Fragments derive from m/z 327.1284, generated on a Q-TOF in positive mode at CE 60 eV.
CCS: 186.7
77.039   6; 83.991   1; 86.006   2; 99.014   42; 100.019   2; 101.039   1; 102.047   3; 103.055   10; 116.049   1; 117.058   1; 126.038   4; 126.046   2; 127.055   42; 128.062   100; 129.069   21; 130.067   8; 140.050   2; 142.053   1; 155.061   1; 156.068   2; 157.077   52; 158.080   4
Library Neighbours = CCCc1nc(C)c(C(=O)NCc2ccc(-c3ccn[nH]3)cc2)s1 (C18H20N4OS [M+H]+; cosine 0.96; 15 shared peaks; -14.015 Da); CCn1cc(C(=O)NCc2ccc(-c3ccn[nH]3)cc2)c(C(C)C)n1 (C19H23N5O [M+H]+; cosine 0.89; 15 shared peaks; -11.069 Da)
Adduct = [M+H]+
Neutral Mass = 326.1201
Formula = C17H18N4OS
Precursor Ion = C17H19N4OS+
Fragments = 157.077 C10H9N2+, 126.038 C6H8NS+, 99.014 C4H5NS+, 77.039 C6H5+
Smiles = CCCc1ncc(C(=O)NCc2ccc(-c3ccn[nH]3)cc2)s1
